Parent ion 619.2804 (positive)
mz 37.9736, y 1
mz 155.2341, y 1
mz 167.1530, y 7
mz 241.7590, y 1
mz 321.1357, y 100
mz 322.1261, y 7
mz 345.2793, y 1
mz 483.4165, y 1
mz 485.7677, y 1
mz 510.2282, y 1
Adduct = [2M+Na]+
Formula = C13H22N4O2S
Smiles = CCC1CN2CCCCC2CN1S(=O)(=O)c1ncc[nH]1
Name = 2-({3-ethyl-octahydro-1H-pyrido[1,2-a]pyrazin-2-yl}sulfonyl)-1H-imidazole
Instrument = Bruker timsTOF Pro 2
Collision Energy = stepped 20/40/60 eV
Ccs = 245.8
